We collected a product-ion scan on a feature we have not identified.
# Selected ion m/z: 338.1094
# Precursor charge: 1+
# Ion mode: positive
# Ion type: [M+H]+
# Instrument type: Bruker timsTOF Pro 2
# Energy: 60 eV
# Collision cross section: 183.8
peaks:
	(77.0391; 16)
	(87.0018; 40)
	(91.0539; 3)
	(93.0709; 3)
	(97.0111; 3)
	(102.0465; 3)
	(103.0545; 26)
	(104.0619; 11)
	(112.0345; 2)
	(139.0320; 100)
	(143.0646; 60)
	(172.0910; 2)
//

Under [M+H]+, neutral M equals 338.1094 - 1.0073 = 337.1021 Da.
Elemental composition C16H20ClN3OS (+1.7 ppm, RDBE 8), picked from 73 formulas within 10 ppm.
Product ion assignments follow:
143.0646 C6H11N2S+, loss of C10H10ClNO
139.0320 C6H7N2S+, loss of C10H14ClNO
103.0545 C8H7+, loss of C8H14ClN3OS
87.0018 C2H3N2S+, loss of C14H18ClNO
77.0391 C6H5+, loss of C10H16ClN3OS; phenyl
The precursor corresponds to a C16H20ClN3OS species with structure Cc1ccc(CC(=O)NCc2nnc(C(C)(C)C)s2)cc1Cl.
